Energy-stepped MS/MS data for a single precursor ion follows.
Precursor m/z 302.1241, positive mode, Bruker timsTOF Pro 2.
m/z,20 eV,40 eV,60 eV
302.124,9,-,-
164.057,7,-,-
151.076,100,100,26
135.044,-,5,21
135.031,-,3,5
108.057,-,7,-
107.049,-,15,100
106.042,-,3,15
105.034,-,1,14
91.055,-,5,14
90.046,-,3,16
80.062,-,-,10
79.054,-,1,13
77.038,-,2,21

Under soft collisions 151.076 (C9H11O2+) leads; under hard collisions 107.049 (C7H7O+) leads.
Adduct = [M+H]+
Formula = C14H15N5O3
Smiles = COc1ccc(CNc2nc(=O)c3cn[nH]c3[nH]2)cc1OC
Name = 6-{[(3,4-dimethoxyphenyl)methyl]amino}-1H,4H,7H-pyrazolo[3,4-d]pyrimidin-4-one
